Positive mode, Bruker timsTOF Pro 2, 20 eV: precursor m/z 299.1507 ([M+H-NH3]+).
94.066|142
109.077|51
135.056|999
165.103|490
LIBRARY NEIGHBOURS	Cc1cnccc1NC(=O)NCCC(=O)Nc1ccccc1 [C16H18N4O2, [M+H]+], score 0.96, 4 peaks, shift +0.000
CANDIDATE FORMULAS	C16H21N5O2 (+1.4 ppm), C15H26ClN3O2 (-4.4 ppm), C14H20F3N5 (+9.2 ppm); 24 CHNOPSFCl formulas within 10 ppm
FORMULA	C16H21N5O2
PRECURSOR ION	C16H19N4O2+
FRAGMENTS	165.103 C9H13N2O+, 135.056 C7H7N2O+, 109.077 C6H9N2+, 94.066 C6H8N+
SMILES	COc1ccc(CN2CC(C(N)=O)C(c3cnn(C)c3)C2)cn1
NAME	(3R,4S)-1-[(6-methoxypyridin-3-yl)methyl]-4-(1-methyl-1H-pyrazol-4-yl)pyrrolidine-3-carboxamide
